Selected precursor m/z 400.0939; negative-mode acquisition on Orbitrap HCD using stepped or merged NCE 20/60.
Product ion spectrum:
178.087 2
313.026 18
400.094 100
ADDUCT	[M-H]-
FORMULA	C21H20ClNO5
SMILES	CN1CCC(c2c(O)cc(O)c3c(=O)cc(-c4ccccc4Cl)oc23)C1CO
NAME	riviciclib
